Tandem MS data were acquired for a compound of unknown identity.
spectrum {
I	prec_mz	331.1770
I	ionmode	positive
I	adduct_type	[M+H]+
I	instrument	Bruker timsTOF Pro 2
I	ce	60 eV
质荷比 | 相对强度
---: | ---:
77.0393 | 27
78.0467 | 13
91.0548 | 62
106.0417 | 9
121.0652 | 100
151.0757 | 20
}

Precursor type [M+H]+; M(neutral) = 331.1770 - 1.0073 = 330.1697 Da.
Mass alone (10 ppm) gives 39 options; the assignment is C17H22N4O3, error +1.6 ppm, RDBE 9.
Formulas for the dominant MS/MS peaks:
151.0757 C9H11O2+, loss of C8H12N4O
121.0652 C8H9O+, loss of C9H14N4O2; methoxybenzyl
106.0417 C5H4N3+, loss of C12H19NO3
91.0548 C7H7+, loss of C10H16N4O3; benzyl/tropylium
78.0467 C6H6+, loss of C11H17N4O3
77.0393 C6H5+, loss of C11H18N4O3; phenyl
ID: COc1ccc(CN(C)C(=O)C2CCc3nncn3C2)c(OC)c1  FORMULA: C17H22N4O3
